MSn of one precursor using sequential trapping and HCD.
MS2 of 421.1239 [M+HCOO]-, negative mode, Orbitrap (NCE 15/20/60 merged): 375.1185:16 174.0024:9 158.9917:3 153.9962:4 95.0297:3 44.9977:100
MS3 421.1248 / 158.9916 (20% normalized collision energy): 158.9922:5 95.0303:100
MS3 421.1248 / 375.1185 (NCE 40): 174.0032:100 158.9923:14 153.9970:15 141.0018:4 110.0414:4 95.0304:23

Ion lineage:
C20H22FN2O5S-, minus CH2O2 gives C19H20FN2O3S-
FORMULA	C19H21FN2O3S
SMILES	O=C(NCc1ccccc1)C1CCN(S(=O)(=O)c2ccccc2F)CC1
